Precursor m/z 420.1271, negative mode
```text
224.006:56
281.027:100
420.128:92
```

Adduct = [M-H]-
Formula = C19H24ClN5O2S
Precursor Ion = C19H23ClN5O2S-
Smiles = CC1CCCCC1NC(=O)NC(=O)CSc1nnc(-c2ccccc2Cl)n1C
Name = 3-(2-{[5-(2-chlorophenyl)-4-methyl-4H-1,2,4-triazol-3-yl]sulfanyl}acetyl)-1-(2-methylcyclohexyl)urea
Instrument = Bruker timsTOF Pro 2
Collision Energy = 20 eV
Ccs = 201.6
